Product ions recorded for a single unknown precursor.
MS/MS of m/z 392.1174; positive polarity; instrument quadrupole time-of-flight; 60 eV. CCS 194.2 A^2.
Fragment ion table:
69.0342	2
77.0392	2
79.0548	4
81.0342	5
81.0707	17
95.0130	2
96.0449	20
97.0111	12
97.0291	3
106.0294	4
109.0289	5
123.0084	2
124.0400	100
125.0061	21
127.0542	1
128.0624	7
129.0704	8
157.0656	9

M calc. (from [M+H]+): 392.1174 - 1.0073 = 391.1101 Da
Of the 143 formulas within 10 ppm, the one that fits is C19H21NO6S (+3.0 ppm, RDBE 10).
Working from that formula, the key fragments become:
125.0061 C6H5OS+, loss of C13H17NO5
124.0400 C6H6NO2+, loss of C13H16O4S
109.0289 C6H5O2+, loss of C13H17NO4S
106.0294 C6H4NO+, loss of C13H18O5S
97.0111 C5H5S+, loss of C14H17NO6
96.0449 C5H6NO+, loss of C14H16O5S
81.0707 C6H9+, loss of C13H13NO6S
81.0342 C5H5O+, loss of C14H17NO5S
79.0548 C6H7+, loss of C13H15NO6S
Cleavage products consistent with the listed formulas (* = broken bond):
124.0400 *Cc1ccoc1C(=O)N*
109.0289 *Cc1ccoc1C(*)=O
81.0707 *C1CCC(*)CC1
81.0342 *Cc1ccoc1*
The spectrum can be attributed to 4-{3-[(benzenesulfonyl)methyl]furan-2-amido}cyclohexane-1-carboxylic acid, C19H21NO6S, O=C(NC1CCC(C(=O)O)CC1)c1occc1CS(=O)(=O)c1ccccc1.
